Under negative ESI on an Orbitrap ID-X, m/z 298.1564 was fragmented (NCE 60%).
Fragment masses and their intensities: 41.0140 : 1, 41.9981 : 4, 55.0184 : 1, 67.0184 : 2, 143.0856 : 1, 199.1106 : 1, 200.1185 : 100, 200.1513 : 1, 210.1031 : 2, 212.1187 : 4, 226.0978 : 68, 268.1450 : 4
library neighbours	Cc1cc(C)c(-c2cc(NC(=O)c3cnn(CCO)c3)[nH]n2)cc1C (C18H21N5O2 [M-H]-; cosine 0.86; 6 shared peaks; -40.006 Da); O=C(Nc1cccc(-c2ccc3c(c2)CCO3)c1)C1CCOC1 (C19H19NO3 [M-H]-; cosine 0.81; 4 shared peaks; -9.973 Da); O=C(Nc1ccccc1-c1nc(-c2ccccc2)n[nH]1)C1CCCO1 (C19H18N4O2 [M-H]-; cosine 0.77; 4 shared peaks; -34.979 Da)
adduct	[M-H]-
neutral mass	299.1634
candidate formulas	C17H21N3O2 (+1.0 ppm), C9H25N5O4S (+3.2 ppm), C12H22ClN7 (+3.9 ppm); 11 CHNOPSFCl formulas within 5 ppm
formula	C17H21N3O2
smiles	Cc1cc(C)c(-c2cc(NC(=O)C3CCOC3)n[nH]2)cc1C
